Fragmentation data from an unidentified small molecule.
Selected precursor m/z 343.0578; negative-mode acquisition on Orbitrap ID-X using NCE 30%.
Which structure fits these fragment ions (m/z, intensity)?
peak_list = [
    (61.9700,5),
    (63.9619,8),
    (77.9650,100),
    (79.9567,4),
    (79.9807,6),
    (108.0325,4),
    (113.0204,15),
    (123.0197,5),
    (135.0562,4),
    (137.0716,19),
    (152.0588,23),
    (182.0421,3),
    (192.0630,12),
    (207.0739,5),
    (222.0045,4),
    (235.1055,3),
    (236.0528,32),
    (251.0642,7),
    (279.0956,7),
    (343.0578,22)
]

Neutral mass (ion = [M-H]-): 343.0578 + 1.0073 = 344.0651 Da.
At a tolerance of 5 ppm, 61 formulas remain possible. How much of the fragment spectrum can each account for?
C11H15F3N2O5S -0.9 ppm, 53%
C8H18FN6O2PS2 -1.0 ppm, 52%
C14H14F2N2O4S +2.4 ppm, 59%
C10H19ClFN4O2PS +3.5 ppm, 59%
Equal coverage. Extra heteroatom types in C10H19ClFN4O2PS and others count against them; C14H14F2N2O4S stands (+2.4 ppm, RDBE 8).
Explained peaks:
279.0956 C14H13F2N2O2-, loss of sulfur dioxide (O2S)
251.0642 C12H9F2N2O2-, loss of C2H4O2S
236.0528 C12H8F2NO2-, loss of C2H5NO2S
192.0630 C11H8F2N-, loss of C3H5NO4S
152.0588 C7H8N2O2-, loss of C7H5F2O2S
137.0716 C7H9N2O-, loss of C7H4F2O3S
113.0204 C6H3F2-, loss of C8H10N2O4S
77.9650 NO2S-, loss of C14H13F2NO2
63.9619 O2S-, loss of C14H13F2N2O2
The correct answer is 3,5-DIFLUOROBENZYL 2-ETHYL-5-METHYL-2H-1,2,6-THIADIAZINE-4-CARBOXYLATE 1,1-DIOXIDE, C14H14F2N2O4S, SMILES CCN1C=C(C(=O)OCc2cc(F)cc(F)c2)C(C)=NS1(=O)=O.
